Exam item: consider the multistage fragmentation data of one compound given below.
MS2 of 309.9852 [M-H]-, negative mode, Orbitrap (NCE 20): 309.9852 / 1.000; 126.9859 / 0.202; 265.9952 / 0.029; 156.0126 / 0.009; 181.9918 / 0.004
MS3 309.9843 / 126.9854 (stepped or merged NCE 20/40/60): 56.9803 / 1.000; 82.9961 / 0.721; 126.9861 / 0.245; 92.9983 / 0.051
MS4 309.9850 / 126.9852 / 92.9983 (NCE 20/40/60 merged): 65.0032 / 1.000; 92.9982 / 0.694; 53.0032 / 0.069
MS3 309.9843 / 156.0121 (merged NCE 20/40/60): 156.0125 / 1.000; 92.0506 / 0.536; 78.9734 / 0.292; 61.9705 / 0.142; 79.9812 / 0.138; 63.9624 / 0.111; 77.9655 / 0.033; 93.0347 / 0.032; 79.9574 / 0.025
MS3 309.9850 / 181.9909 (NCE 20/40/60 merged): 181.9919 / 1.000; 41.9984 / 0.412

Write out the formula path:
C12H8NO5S2-, minus C7H5NO3S gives C5H3O2S-, minus H2S gives C5HO2-
C12H8NO5S2-, minus C6H2O3S gives C6H6NO2S-
C12H8NO5S2-, minus C5H4O2S gives C7H4NO3S-
Formula	C12H9NO5S2
Smiles	O=C(O)c1ccc(C(=O)NS(=O)(=O)c2ccccc2)s1
